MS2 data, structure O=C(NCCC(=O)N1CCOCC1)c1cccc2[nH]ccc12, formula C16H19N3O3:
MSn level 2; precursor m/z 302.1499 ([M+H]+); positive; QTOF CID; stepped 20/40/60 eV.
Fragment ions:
[89.039,7]
[116.050,62] "C8H6N+"
[142.087,2] "C7H12NO2+"
[144.046,100] "C9H6NO+"
[215.082,34] "C12H11N2O2+"
[302.151,4] "C16H20N3O3+"
